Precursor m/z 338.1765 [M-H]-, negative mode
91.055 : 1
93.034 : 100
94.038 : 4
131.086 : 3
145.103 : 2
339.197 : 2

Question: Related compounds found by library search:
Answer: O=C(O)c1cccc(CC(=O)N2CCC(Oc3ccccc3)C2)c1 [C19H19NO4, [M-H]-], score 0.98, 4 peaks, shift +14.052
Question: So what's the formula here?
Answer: C21H25NO3
Question: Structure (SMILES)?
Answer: Cc1ccccc1C1CC(C)N(CCOc2ccccc2C(=O)O)C1
Question: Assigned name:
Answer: 2-{2-[2-methyl-4-(2-methylphenyl)pyrrolidin-1-yl]ethoxy}benzoic acid
Question: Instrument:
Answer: Bruker timsTOF Pro 2
Question: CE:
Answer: 40 eV
Question: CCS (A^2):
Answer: 184.9
